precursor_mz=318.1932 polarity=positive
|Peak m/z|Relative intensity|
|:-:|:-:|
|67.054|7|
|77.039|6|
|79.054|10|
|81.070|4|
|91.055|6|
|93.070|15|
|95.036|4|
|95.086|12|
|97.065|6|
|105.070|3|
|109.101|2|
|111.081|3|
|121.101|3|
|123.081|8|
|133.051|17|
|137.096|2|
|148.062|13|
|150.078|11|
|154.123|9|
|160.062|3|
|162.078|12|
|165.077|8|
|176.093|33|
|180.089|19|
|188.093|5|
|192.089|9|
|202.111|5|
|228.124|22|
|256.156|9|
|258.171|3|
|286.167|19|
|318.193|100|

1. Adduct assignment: [M+H]+
2. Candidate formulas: C16H23N5O2 (+2.4 ppm), C10H25F2N5O4 (-4.8 ppm), C13H27N5O2S (-8.3 ppm); 15 CHNOPSFCl formulas within 10 ppm
3. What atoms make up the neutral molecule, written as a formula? C16H23N5O2
4. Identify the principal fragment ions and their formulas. 286.167 C15H20N5O+, 228.124 C12H14N5+, 180.089 C7H10N5O+, 176.093 C8H10N5+, 133.051 C6H5N4+
5. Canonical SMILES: c12ncnn1c(N1CCCC3(CCCOC3)C1)cc(COC)n2
6. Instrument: Bruker timsTOF Pro 2
7. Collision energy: 40 eV
8. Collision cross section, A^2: 173.5
